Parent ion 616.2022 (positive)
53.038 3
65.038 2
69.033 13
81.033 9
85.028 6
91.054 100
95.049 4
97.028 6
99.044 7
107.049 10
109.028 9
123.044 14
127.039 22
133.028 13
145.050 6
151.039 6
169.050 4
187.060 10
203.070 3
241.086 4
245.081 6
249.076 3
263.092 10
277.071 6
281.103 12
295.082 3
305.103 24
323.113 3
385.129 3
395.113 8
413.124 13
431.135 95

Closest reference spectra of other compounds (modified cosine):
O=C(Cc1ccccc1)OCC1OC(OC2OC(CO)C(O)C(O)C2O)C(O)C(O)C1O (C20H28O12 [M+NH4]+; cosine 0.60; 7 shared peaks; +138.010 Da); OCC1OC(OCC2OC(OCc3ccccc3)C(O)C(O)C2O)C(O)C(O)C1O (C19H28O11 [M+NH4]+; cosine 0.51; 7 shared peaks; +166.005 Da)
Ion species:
[M+NH4]+
Empirical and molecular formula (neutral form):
C30H30O13
Calculated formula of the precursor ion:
C30H34NO13+
Peak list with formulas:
431.135 C22H23O9+, 305.103 C16H17O6+, 91.054 C7H7+
Telltale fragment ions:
91.054 = benzyl/tropylium
Superclass/class:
Lipids and lipid-like molecules > Saccharolipids
Biosynthetic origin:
Shikimates and Phenylpropanoids / Phenylethanoids (C6-C2) / Phenylethanoids
Substructures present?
ester; ketone; alcohol; glycoside; benzene ring
Annotated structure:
O=C1C=CC(O)(CC(=O)OCC2OC(OC(=O)CC3(O)C=CC(=O)C=C3)C(OC(=O)Cc3ccccc3)C(O)C2O)C=C1
Can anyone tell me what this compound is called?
Jacaglabroside b
Found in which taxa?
Jacaranda glabra
Instrument:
Orbitrap ID-X
Collision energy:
NCE 15/20/60 merged
